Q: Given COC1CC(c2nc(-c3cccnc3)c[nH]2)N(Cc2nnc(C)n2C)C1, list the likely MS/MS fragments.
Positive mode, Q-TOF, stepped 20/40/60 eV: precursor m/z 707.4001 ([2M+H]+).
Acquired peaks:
354.204 | 1.00 <C18H24N7O+>
257.141 | 0.21 <C14H17N4O+>
177.114 | 0.16 <C9H13N4+>
225.114 | 0.08 <C13H13N4+>
209.140 | 0.06 <C10H17N4O+>
322.178 | 0.03 <C17H20N7+>
146.071 | 0.02 <C8H8N3+>
Ion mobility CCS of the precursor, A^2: 255.2
